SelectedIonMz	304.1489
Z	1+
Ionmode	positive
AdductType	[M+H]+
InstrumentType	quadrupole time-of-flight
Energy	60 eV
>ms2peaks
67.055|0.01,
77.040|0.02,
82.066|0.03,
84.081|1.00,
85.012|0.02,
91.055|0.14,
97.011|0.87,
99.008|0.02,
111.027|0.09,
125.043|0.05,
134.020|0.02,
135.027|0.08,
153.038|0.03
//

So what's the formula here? C16H21N3OS
Report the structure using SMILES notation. c1(CCCC(=O)N2CCCC(n3cccn3)C2)cccs1
